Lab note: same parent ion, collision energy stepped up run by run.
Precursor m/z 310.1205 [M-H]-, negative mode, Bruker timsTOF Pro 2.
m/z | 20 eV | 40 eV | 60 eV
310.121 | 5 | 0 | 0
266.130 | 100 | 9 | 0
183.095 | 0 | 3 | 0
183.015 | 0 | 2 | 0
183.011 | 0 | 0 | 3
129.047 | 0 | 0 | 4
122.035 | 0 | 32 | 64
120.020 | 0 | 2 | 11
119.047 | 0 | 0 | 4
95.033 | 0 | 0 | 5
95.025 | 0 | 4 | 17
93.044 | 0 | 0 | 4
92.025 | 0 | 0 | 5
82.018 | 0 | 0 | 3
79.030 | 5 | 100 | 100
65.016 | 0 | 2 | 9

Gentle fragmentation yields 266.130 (C16H16N3O-) as the main ion, while stronger fragmentation makes 79.030 (C4H3N2-) the main ion.
Fragments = 266.130 C16H16N3O-; 122.035 C5H4N3O-; 120.020 C5H2N3O-; 95.025 C4H3N2O-; 79.030 C4H3N2-
Formula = C17H17N3O3
Smiles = CC1C(NC(=O)c2cnc(C(=O)O)cn2)CC1c1ccccc1
